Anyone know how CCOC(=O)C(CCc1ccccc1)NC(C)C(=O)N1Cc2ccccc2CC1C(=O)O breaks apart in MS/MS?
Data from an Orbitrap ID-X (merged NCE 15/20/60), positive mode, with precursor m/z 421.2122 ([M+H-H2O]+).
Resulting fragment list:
peakList = {117.0695: (100, "C9H9+"), 231.1125: (91, "C13H15N2O2+"), 91.0538: (41, "C7H7+"), 375.1700: (22, "C23H23N2O3+"), 132.0803: (19, "C9H10N+"), 56.0492: (11, "C3H6N+"), 160.0754: (8, "C10H10NO+"), 44.0493: (7, "C2H6N+")}
